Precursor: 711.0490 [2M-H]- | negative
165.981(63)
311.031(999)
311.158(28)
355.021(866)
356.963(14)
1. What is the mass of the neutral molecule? 356.0289
2. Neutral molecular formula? C17H12N2O3S2
3. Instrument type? Bruker timsTOF Pro 2
4. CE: 20/40/60 eV combined
5. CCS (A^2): 245.9
